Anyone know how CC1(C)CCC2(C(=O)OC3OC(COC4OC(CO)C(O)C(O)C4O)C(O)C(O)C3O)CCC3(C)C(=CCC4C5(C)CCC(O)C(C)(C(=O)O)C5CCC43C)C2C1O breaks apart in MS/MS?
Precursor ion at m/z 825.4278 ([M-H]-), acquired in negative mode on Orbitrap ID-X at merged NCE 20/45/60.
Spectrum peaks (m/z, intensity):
[439.320 100] <C29H43O3->
[501.321 60] <C30H45O6->
[483.311 16] <C30H43O5->
[438.312 12] <C29H42O3->
[455.315 11] <C29H43O4->
[393.314 11] <C28H41O->
[421.309 9] <C29H41O2->
[825.424 8] <C42H65O16->
[361.288 8]
[471.309 7] <C29H43O5->
[423.289 7] <C28H39O3->
[221.066 6] <C8H13O7->
[59.013 6] <C2H3O2->
[101.024 6] <C4H5O3->
[60.993 6]
[71.013 6] <C3H3O2->
